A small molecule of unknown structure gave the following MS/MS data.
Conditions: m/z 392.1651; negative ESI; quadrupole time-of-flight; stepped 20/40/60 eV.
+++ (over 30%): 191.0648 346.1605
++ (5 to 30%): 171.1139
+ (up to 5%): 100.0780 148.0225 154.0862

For [M+HCOO]- the neutral molecule weighs 392.1651 - 44.9982 = 347.1669.
Accurate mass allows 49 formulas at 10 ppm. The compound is C18H25N3O2S (+0.4 ppm, 8 rings plus double bonds).
Given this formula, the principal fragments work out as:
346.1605 C18H24N3O2S-, loss of formic acid from the adduct (CH2O2)
191.0648 C10H11N2S-, loss of C9H15NO4
171.1139 C8H15N2O2-, loss of C11H11NO2S
100.0780 C5H10NO-, loss of C14H16N2O3S
Bond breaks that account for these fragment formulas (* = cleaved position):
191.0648 *NCCCc1nc2ccccc2s1
171.1139 *NC(=O)C(C)NC(=O)C(C)(C)C
100.0780 *NC(=O)C(C)(C)C
Best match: CC(NC(=O)C(C)(C)C)C(=O)NCCCc1nc2ccccc2s1 [C18H25N3O2S]
